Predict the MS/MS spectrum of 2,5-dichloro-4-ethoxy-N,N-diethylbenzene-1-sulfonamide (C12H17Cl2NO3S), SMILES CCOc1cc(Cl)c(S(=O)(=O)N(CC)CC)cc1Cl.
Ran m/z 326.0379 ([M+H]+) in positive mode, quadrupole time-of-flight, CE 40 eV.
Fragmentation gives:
strong (>30%): 132.961 [C5H3Cl2+] 160.956 [C6H3Cl2O+] 176.951 188.987 [C8H7Cl2O+]
medium (5-30%): 72.081 [C4H10N+] 124.979 [C6H2ClO+] 125.016 [C7H6Cl+] 148.956 188.961
weak (<5%): 96.984 154.018
